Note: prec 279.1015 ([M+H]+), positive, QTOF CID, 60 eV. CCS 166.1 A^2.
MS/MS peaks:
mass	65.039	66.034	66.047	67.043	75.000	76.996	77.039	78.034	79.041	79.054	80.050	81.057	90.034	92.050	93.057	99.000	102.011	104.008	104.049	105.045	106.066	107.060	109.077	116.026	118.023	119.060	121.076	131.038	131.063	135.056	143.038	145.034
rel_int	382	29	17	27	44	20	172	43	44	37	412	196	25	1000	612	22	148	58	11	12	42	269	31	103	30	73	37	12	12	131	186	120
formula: C13H15ClN4O
smiles: Cc1nn(CC(=O)NCc2cccnc2)c(C)c1Cl
name: 2-(4-chloro-3,5-dimethyl-1H-pyrazol-1-yl)-N-[(pyridin-3-yl)methyl]acetamide
